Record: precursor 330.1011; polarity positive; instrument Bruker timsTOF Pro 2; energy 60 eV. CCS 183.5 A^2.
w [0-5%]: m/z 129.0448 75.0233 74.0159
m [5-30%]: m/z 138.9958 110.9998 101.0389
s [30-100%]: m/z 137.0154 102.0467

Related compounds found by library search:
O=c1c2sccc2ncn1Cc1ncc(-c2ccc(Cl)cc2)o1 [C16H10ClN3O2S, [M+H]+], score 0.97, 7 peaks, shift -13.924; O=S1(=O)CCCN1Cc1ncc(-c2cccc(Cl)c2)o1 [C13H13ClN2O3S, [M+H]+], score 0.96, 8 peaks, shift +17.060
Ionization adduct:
[M+H]+
What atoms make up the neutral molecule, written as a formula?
C17H16ClN3O2
Exercise: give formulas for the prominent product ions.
110.9998 C6H4Cl+, 75.0233 C6H3+
What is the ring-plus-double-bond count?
11
Structure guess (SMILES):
OC1CCc2cnn(Cc3ncc(-c4cccc(Cl)c4)o3)c2C1
